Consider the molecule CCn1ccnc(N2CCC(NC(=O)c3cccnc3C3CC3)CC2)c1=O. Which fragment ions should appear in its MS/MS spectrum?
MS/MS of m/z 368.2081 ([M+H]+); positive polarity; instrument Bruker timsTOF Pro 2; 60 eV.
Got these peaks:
```
69.0456|10%
79.0296|6%
91.0548|55%
95.0243|5%
97.0401|32%
112.0512|9%
117.0579|100%
118.0655|69%
124.0513|63%
125.0716|11%
136.0531|5%
146.0606|49%
149.0713|5%
150.0669|45%
152.0824|65%
161.0709|5%
162.0669|12%
164.0821|5%
176.0830|5%
178.0981|25%
```
CCS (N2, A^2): 190.7
